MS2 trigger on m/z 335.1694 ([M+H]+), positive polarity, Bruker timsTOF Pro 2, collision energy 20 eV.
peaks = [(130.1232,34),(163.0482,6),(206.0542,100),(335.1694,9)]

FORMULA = C14H21F3N4O2
SMILES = CC1CN(C(=O)NCc2nccn2CC(F)(F)F)CC(C)(C)O1
